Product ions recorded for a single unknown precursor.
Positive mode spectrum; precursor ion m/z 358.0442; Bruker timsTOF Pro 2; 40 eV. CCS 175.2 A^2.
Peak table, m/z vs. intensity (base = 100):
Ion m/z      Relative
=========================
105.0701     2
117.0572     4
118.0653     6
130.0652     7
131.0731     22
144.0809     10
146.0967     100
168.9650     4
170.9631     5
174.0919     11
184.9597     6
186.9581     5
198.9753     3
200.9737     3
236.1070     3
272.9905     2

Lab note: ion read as [M+H-H2O]+, so M = 358.0442 + 17.0033 = 375.0475 Da.
The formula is C18H18BrNO3 (+1.3 ppm, RDBE 10).
The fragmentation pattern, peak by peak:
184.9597 C7H6BrO+, loss of C11H11NO
174.0919 C11H12NO+, loss of C7H5BrO
146.0967 C10H12N+, loss of C8H5BrO2
144.0809 C10H10N+, loss of C8H7BrO2
131.0731 C9H9N+, loss of C9H8BrO2
130.0652 C9H8N+, loss of C9H9BrO2
118.0653 C8H8N+, loss of C10H9BrO2
Annotated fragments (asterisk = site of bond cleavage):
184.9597 *c1ccc(Br)cc1CO
174.0919 *CC(=O)N1c2ccccc2CC1C
131.0731 *N1c2ccccc2CC1C
130.0652 *N1c2ccccc2CC1C
What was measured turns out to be CC1Cc2ccccc2N1C(=O)COc1ccc(Br)cc1CO, i.e. C18H18BrNO3.
